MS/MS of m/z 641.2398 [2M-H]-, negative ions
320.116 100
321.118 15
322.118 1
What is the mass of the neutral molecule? 321.1237. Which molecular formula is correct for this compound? C14H16FN5O3. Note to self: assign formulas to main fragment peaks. 320.116 C14H15FN5O3-. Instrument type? Bruker timsTOF Pro 2. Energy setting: 40 eV. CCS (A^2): 251.1.
